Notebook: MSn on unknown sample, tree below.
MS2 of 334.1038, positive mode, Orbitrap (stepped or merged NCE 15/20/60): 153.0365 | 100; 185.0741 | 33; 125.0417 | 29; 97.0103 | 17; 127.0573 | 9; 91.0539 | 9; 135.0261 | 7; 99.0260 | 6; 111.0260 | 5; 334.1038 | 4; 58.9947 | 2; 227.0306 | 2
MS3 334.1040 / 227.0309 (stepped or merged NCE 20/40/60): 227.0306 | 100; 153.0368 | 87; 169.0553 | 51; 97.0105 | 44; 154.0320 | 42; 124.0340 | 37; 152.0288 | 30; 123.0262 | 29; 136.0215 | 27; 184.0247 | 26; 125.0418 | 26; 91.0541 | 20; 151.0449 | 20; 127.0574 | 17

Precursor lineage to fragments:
C16H20N3OS2+, minus C7H9N gives C9H11N2OS2+
{"adduct": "[M+H]+", "formula": "C16H19N3OS2", "smiles": "CCc1c(C(=O)NNC(=S)NCc2ccccc2)csc1C", "name": "N-benzyl-2-[(4-ethyl-5-methyl-3-thienyl)carbonyl]hydrazinecarbothioamide"}
